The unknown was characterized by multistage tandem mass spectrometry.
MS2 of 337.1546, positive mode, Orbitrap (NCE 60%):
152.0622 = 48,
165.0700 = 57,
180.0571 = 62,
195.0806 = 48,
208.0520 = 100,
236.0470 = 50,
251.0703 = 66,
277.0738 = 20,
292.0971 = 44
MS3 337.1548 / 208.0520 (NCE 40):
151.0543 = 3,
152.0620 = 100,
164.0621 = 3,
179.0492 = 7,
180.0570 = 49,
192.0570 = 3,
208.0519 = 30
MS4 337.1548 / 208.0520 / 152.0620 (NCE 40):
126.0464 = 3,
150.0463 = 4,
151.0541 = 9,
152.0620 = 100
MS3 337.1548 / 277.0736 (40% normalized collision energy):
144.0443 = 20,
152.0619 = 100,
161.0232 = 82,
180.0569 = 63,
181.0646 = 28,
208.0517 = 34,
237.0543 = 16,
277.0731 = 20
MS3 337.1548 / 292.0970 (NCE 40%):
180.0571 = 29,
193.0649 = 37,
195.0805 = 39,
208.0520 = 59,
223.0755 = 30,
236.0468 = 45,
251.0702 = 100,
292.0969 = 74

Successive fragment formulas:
C20H21N2O3+, minus C6H13N2O gives C14H8O2+, minus C2O2 gives C12H8+
C20H21N2O3+, minus C3H10N gives C17H11NO3+
C20H21N2O3+, minus C2H7N gives C18H14NO3+
{"adduct": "[M+H]+", "formula": "C20H20N2O3", "smiles": "COc1ccc2occ(C(=O)c3ccc(N=C(C)N(C)C)cc3)c2c1"}
